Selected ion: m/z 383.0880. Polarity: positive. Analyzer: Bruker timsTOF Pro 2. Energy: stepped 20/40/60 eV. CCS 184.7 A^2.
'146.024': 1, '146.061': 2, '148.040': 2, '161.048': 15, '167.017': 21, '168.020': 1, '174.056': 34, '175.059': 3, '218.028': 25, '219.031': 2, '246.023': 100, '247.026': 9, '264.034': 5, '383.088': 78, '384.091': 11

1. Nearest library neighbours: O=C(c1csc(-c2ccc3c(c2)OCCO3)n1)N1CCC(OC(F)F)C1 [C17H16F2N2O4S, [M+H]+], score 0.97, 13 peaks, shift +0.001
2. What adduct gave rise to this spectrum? [M+H]+
3. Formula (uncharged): C17H16F2N2O4S
4. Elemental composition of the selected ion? C17H17F2N2O4S+
5. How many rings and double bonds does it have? 10
6. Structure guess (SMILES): O=C(c1csc(-c2ccc3c(c2)OCCO3)n1)N1CCOCC(F)(F)C1
